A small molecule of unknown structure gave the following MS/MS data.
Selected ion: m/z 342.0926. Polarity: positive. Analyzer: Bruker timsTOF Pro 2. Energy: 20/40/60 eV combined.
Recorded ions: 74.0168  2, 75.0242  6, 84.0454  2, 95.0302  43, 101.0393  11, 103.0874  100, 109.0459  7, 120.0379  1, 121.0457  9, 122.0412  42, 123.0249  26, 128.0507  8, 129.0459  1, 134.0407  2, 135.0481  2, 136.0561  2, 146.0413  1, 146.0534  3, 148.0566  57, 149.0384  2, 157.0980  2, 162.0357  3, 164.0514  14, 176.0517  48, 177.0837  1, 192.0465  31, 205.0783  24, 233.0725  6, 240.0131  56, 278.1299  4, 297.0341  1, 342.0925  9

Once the [M+H]+ adduct is accounted for, M = 342.0926 - 1.0073 = 341.0853 Da.
Q: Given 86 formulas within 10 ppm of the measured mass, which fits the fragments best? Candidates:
C14H14ClF2N5O -0.5 ppm, 99%
C12H10F3N7O2 +1.5 ppm, 99%
C15H12FN7S -1.7 ppm, 98%
C14H16FN3O4S +2.3 ppm, 100%
C15H9F2N7O +4.9 ppm, 99%
Candidates C14H16FN3O4S and C12H10F3N7O2 share identical fragment coverage; final call C14H16FN3O4S (+2.3 ppm, RDBE 8).
Product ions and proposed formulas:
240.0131 C10H7FNO3S+, loss of C4H10N2O
176.0517 C10H7FNO+, loss of C4H10N2O3S
164.0514 C9H7FNO+, loss of C5H10N2O3S
148.0566 C9H7FN+, loss of C5H10N2O4S
109.0459 C7H6F+, loss of C7H11N3O4S; fluorobenzyl
103.0874 C4H11N2O+, loss of C10H6FNO3S
95.0302 C6H4F+, loss of C8H13N3O4S
Formula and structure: C14H16FN3O4S; CN(C)C(=O)CNS(=O)(=O)Cc1cc(-c2ccc(F)cc2)no1
